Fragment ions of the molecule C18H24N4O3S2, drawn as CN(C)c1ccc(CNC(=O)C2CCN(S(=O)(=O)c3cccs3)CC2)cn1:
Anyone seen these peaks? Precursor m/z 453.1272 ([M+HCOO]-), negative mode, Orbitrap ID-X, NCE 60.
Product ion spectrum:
Weak (below 5%): 77.965	152.991
Medium (5-30%): 82.995	146.957
Strong (above 30% of base peak): 44.998	161.968
